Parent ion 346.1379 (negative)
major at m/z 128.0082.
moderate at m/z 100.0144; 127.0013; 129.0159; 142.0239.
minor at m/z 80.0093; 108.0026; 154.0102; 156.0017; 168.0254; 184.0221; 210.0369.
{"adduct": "[M-H]-", "formula": "C18H19F2N3O2", "precursor_ion": "C18H18F2N3O2-", "smiles": "Cc1cccc(N2CCN(C(=O)c3cc(F)c(O)c(F)c3)C(C)C2)n1", "name": "2,6-difluoro-4-[2-methyl-4-(6-methylpyridin-2-yl)piperazine-1-carbonyl]phenol", "instrument": "Bruker timsTOF Pro 2", "collision_energy": "60 eV", "ccs": "190.0"}
